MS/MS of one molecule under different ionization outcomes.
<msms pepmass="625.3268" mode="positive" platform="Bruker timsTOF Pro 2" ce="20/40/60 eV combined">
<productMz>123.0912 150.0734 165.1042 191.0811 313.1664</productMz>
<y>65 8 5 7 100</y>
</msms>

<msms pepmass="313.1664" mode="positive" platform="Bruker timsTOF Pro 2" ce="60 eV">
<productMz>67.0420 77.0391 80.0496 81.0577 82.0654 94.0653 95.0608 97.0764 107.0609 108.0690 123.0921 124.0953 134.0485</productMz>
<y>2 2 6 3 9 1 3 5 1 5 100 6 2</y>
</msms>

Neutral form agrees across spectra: 312.1598 from 625.3268 as [2M+H]+, 312.1591 from 313.1664 as [M+H]+.
{"formula": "C17H20N4O2", "fragments": "from the [M+H]+ precursor, 123.0921 C7H11N2+; 108.0690 C6H8N2+; 97.0764 C5H9N2+; 95.0608 C5H7N2+; 80.0496 C5H6N+", "name": "5-[2-(3,5-dimethyl-1H-pyrazol-4-yl)propyl]-3-(2-methoxyphenyl)-1,2,4-oxadiazole", "smiles": "c1(C(C)Cc2nc(-c3ccccc3OC)no2)c(C)n[nH]c1C"}
